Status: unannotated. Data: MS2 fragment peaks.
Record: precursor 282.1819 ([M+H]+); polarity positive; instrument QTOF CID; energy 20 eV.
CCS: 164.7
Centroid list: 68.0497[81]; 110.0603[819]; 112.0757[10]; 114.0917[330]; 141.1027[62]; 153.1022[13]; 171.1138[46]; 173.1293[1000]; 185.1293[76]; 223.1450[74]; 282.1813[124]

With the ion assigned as [M+H]+, the free molecule has mass 282.1819 - 1.0073 = 281.1746.
Note: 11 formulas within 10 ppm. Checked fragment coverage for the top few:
C11H24FN3O4 -1.6 ppm, 53%
C14H23N3O3 +2.4 ppm, 99%
C8H24N7O2P +6.1 ppm, 64%
C11H27N3O3S -9.6 ppm, 53%
Fragments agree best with C14H23N3O3, which has 5 rings plus double bonds and a +2.4 ppm error.
The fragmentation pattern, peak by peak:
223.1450 C12H19N2O2+, loss of C2H5NO
185.1293 C9H17N2O2+, loss of C5H7NO
173.1293 C8H17N2O2+, loss of C6H7NO
171.1138 C8H15N2O2+, loss of C6H9NO
141.1027 C7H13N2O+, loss of C7H11NO2
114.0917 C6H12NO+, loss of C8H12N2O2
110.0603 C6H8NO+, loss of C8H16N2O2
68.0497 C4H6N+, loss of C10H18N2O3
The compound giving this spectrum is 1-[(3,5-dimethyl-1,2-oxazol-4-yl)methyl]-2-(methoxymethyl)-N-methylpyrrolidine-2-carboxamide, C14H23N3O3, SMILES N(C)C(=O)C1(COC)CCCN1Cc1c(C)noc1C.
